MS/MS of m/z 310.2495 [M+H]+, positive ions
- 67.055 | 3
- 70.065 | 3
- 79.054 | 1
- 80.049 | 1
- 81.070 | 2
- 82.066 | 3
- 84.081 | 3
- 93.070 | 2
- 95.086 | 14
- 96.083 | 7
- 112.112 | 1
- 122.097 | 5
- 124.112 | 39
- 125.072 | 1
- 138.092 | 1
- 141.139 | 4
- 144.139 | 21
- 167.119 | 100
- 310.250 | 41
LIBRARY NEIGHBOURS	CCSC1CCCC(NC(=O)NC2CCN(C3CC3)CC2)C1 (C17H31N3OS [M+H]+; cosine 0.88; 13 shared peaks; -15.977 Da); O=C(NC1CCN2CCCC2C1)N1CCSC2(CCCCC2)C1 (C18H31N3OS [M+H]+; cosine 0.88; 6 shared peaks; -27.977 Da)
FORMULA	C17H31N3O2
FRAGMENTS	167.119 C9H15N2O+, 144.139 C8H18NO+, 141.139 C8H17N2+, 124.112 C8H14N+, 122.097 C8H12N+, 96.083 C6H10N+, 95.086 C7H11+, 82.066 C5H8N+
RDBE	4
SMILES	C1CN(C2CC2)CCC1NC(=O)NCC1(CCOC)CCC1
INSTRUMENT	Bruker timsTOF Pro 2
COLLISION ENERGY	20/40/60 eV combined
CCS	177.8
